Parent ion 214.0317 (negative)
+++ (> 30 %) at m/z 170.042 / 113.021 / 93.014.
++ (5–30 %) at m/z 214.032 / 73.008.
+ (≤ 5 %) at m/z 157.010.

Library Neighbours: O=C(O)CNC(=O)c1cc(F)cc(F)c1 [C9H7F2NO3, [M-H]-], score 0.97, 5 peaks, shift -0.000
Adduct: [M-H]-
Neutral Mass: 215.0394
Candidate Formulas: C5H6FN7S (+0.2 ppm), C9H7F2NO3 (-2.0 ppm), C12H6FNO2 (+3.3 ppm); 8 CHNOPSFCl formulas within 5 ppm
Formula: C9H7F2NO3
Fragments: 170.042 C8H6F2NO-, 113.021 C6H3F2-, 93.014 C6H2F-, 73.008 C6H-
Neutral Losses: CO2 (carbon dioxide) to 170.042
Groups: carboxylic acid; amide; benzene ring; aryl fluoride
Smiles: O=C(O)CNC(=O)c1ccc(F)c(F)c1
Instrument: Orbitrap ID-X
Collision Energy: stepped or merged NCE 20/30/60
